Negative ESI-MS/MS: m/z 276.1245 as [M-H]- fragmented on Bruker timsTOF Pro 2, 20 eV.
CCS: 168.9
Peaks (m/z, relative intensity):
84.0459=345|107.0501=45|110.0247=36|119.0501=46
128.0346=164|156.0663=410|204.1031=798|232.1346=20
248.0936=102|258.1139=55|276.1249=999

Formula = C15H19NO4
Rdbe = 7
Smiles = Cc1ccc(CNC(=O)C2CC2C(=O)O)c(OCC)c1
